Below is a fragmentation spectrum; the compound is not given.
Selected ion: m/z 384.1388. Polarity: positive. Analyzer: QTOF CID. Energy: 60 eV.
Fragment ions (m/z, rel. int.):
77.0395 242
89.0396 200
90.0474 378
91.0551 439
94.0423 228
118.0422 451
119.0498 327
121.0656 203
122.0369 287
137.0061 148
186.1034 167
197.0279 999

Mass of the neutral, [M+H]+ basis: 384.1388 - 1.0073 = 383.1315 Da
Elemental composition C20H21N3O3S (+3.0 ppm, RDBE 12), picked from 112 formulas within 10 ppm.
Identify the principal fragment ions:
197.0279 C9H9O3S+, loss of C11H13N3
119.0498 C8H7O+, loss of C12H15N3O2S
91.0551 C7H7+, loss of C13H15N3O3S
90.0474 C7H6+, loss of C13H16N3O3S
77.0395 C6H5+, loss of C14H17N3O3S; phenyl
Here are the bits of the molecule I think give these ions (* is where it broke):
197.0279 *C(=O)c1ccc(C)c(S(C)(=O)=O)c1
119.0498 *C(=O)c1ccc(C)c(*)c1
91.0551 *c1ccccc1C
90.0474 *c1ccccc1C
Conclusion: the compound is Cc1ccccc1-c1cc(NC(=O)c2ccc(C)c(S(C)(=O)=O)c2)n(C)n1, formula C20H21N3O3S.
